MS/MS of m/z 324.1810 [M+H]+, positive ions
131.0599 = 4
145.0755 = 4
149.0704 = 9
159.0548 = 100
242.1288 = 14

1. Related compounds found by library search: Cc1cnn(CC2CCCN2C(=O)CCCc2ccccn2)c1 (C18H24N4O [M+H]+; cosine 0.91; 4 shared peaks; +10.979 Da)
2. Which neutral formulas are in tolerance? C13H21F4N5 (+1.3 ppm), C18H29NS2 (-1.3 ppm), C15H27F2NO2S (+2.1 ppm), C18H21N5O (-2.7 ppm), C11H26N5O4P (+4.6 ppm); 12 CHNOPSFCl formulas within 5 ppm
3. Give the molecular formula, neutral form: C18H21N5O
4. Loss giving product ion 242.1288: C4H6N2
5. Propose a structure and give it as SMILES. Cc1nccn1CC1CCCN1C(=O)c1ccc2c(c1)ncn2C
6. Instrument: Orbitrap ID-X
7. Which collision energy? NCE 60
